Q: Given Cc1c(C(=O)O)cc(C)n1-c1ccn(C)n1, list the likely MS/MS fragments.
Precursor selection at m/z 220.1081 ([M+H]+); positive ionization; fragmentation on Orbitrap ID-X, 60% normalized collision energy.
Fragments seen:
42.0337 [7]; 94.0649 [11]; 96.0554 [12]; 97.0632 [11]; 108.0554 [19]; 117.0572 [8]; 160.0869 [100]; 161.0948 [35]
